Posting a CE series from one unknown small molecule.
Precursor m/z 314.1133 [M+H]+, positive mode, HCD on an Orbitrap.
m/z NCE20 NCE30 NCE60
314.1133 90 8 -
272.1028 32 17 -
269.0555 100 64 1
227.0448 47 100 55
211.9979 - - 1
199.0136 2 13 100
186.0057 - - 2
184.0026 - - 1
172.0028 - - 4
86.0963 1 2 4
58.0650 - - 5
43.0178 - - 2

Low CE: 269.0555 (C12H11F2N2OS+) most intense. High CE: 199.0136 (C8H5F2N2S+) most intense.
Which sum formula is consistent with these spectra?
C14H17F2N3OS
Best-matching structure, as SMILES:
CC(=O)N(CCCN(C)C)c1nc2c(F)cc(F)cc2s1
